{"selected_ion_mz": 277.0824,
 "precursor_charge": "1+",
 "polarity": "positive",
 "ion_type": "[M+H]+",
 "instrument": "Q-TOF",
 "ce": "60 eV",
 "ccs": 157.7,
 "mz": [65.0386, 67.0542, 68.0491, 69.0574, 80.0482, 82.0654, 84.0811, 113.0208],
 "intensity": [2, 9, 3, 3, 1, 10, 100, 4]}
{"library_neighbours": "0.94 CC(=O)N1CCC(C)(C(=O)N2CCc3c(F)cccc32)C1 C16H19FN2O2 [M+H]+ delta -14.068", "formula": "C11H14F2N2O2S", "fragments": "113.0208 C6H3F2+; 84.0811 C5H10N+; 82.0654 C5H8N+; 69.0574 C4H7N+; 67.0542 C5H7+", "diagnostic_ions": "84.0811 = tetrahydropyridinium (piperidine type)", "smiles": "O=S(=O)(NC1CCCNC1)c1cc(F)ccc1F", "name": "2,5-difluoro-N-(piperidin-3-yl)benzene-1-sulfonamide"}
